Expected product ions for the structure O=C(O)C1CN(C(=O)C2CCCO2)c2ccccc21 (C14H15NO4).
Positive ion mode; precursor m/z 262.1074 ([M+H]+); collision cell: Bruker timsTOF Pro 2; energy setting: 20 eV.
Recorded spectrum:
- tall (above 30% of base peak): 71.0494 [C4H7O+],118.0654 [C8H8N+],164.0711 [C9H10NO2+],262.1076 [C14H16NO4+]
CCS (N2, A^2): 153.3
